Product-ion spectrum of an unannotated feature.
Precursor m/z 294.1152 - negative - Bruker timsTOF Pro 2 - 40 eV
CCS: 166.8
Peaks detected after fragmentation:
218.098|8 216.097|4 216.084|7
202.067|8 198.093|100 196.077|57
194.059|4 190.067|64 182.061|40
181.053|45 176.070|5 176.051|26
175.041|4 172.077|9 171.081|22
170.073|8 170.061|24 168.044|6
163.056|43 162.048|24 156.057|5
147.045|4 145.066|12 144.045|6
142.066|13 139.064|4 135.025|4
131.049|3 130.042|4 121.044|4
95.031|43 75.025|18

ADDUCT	[M-H]-
FORMULA	C15H18FNO4
SMILES	COC(C)(C(=O)N1CCCC1C(=O)O)c1ccccc1F
